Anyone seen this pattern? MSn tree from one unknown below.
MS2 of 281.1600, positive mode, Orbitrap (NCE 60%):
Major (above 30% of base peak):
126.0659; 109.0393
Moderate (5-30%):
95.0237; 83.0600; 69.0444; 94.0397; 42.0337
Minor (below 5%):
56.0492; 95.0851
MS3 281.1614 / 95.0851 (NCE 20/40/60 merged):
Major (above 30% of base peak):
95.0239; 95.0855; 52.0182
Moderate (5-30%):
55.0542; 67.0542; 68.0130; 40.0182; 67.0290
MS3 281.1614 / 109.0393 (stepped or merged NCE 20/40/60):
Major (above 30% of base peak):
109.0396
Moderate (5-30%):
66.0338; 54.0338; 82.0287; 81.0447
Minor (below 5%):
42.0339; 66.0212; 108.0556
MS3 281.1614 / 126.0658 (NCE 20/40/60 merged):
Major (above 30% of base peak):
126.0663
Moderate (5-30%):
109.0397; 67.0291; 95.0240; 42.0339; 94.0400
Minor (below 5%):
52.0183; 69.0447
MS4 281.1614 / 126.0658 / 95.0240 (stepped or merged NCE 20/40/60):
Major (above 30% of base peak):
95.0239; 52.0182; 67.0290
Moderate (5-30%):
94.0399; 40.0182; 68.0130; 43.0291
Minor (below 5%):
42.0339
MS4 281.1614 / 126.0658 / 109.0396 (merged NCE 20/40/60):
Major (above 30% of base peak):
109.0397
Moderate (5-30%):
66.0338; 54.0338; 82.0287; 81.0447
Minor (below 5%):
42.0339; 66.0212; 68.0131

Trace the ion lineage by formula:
C13H21N4O3+, minus C6H10N4O3 gives C7H11+
C13H21N4O3+, minus C8H16N2O2 gives C5H5N2O+
C13H21N4O3+, minus C8H13NO2 gives C5H8N3O+, minus CH5N gives C4H3N2O+
C13H21N4O3+, minus C8H13NO2 gives C5H8N3O+, minus H3N gives C5H5N2O+
1. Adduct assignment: [M+H]+
2. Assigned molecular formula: C13H20N4O3
3. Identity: 1-(2,2-dimethyloxan-4-yl)-3-(2-methoxypyrimidin-4-yl)urea
4. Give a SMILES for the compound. COc1nccc(NC(=O)NC2CCOC(C)(C)C2)n1
